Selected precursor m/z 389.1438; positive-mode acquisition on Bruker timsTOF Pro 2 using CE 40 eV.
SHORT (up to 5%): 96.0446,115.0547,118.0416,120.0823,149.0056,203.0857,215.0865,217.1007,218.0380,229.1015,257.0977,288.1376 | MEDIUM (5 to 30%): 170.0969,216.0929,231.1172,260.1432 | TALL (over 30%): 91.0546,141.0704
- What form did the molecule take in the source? [M+H]+
- Top-ranked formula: C22H20N4OS
- Which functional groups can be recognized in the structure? amide; thioether; benzene ring
- Propose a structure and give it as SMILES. CN(Cc1ccc2ccccc2c1)C(=O)c1ccc(CSc2nnc[nH]2)cc1
- Proposed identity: N-methyl-N-[(naphthalen-2-yl)methyl]-4-[(4H-1,2,4-triazol-3-ylsulfanyl)methyl]benzamide
